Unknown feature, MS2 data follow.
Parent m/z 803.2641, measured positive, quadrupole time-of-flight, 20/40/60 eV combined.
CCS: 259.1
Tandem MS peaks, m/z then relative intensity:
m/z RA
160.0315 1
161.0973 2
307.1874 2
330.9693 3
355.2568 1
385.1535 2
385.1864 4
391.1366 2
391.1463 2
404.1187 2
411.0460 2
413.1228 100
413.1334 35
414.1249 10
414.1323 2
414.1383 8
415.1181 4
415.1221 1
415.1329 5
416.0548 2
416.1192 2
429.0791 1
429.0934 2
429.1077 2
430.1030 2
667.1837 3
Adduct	[2M+Na]+
Formula	C18H22N4O4S
Smiles	Cc1ccc(CNC(=O)Cn2cnc3c(c2=O)CCN(S(C)(=O)=O)C3)cc1
